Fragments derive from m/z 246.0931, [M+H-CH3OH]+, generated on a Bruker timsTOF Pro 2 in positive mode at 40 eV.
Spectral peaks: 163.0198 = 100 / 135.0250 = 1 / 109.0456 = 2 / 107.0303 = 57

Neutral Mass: 277.1114
Precursor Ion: C14H13FNO2+
Fragments: 163.0198 C9H4FO2+; 107.0303 C7H4F+
Formula: C15H16FNO3
Rdbe: 8
Groups: amide, methoxy, benzene ring, furan, aryl fluoride
Smiles: C1CC(CNC(=O)c2cc3cc(F)ccc3o2)(OC)C1
